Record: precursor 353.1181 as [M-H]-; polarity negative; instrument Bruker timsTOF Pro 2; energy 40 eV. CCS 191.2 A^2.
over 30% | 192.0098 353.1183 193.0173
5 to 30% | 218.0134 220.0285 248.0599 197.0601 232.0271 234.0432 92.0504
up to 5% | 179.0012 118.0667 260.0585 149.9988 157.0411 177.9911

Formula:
C19H19ClN4O
Any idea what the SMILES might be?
c1ccccc1N1CCN(Cc2nc3cc(Cl)ccc3c(=O)[nH]2)CC1
